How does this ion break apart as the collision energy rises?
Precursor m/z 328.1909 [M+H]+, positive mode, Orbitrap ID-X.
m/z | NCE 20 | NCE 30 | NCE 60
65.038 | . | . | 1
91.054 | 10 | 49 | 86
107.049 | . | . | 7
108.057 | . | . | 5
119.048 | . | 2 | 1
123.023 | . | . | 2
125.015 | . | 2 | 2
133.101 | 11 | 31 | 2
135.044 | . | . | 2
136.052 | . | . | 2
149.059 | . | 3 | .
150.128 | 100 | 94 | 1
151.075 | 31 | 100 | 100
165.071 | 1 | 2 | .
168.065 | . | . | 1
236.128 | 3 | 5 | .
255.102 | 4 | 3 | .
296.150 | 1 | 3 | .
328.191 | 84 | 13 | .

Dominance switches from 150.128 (C10H16N+) to 151.075 (C9H11O2+) across the collision energy range.
Q: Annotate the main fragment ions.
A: 151.075 C9H11O2+, 150.128 C10H16N+, 133.101 C10H13+, 91.054 C7H7+
Q: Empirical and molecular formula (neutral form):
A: C20H25NO3
Q: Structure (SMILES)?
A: COc1ccc(CC(=O)NCCCCc2ccccc2)cc1OC
